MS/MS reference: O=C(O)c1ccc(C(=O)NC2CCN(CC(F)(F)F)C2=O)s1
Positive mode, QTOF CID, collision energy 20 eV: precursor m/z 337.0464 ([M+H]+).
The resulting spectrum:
Tall [30-100%]:
154.9804 319.0365 [C12H10F3N2O3S+] 337.0478 [C12H12F3N2O4S+]
Medium [5-30%]:
166.0481 [C6H7F3NO+]
CCS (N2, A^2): 169.9
